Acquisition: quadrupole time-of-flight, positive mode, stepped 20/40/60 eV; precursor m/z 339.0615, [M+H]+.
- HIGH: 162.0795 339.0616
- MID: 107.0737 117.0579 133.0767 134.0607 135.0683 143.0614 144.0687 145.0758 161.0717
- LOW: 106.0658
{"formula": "C15H12F2N2O3S", "smiles": "O=C1CCc2cc(NS(=O)(=O)c3cccc(F)c3F)ccc2N1"}
